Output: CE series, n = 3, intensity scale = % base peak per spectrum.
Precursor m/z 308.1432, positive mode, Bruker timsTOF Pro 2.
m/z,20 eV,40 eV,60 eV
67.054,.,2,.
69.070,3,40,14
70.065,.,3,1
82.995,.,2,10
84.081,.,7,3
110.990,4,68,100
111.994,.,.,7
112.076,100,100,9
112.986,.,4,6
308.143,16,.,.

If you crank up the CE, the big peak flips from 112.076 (C6H10NO+) to 110.990 (C5H3OS+).
1. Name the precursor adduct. [M+H]+
2. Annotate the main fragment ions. 112.076 C6H10NO+; 110.990 C5H3OS+; 69.070 C5H9+
3. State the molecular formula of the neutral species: C15H21N3O2S
4. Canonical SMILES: O=C(c1cccs1)N1CCN(C(=O)N2CCCCC2)CC1
5. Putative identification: 1-(piperidine-1-carbonyl)-4-(thiophene-2-carbonyl)piperazine
